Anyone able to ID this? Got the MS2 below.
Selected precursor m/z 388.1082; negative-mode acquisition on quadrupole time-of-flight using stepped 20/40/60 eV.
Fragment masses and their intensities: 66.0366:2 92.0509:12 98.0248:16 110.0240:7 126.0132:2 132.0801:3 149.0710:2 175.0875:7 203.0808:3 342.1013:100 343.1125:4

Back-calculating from [M+HCOO]-, 388.1082 - 44.9982 yields a neutral mass of 343.1100 Da.
Of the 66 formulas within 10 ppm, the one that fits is C18H18ClN3O2 (+3.6 ppm, RDBE 11).
Diagnostic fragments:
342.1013 C18H17ClN3O2-, loss of formic acid from the adduct (CH2O2)
175.0875 C10H11N2O-, loss of C9H8ClNO3
110.0240 C5H4NO2-, loss of C14H15ClN2O2
98.0248 C4H4NO2-, loss of C15H15ClN2O2
92.0509 C6H6N-, loss of C13H13ClN2O4
Pieces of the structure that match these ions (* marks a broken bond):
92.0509 *Cc1ccncc1
This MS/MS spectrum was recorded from O=C(CCc1ccncc1)NC1CCN(c2ccc(Cl)cc2)C1=O, which has the formula C18H18ClN3O2.
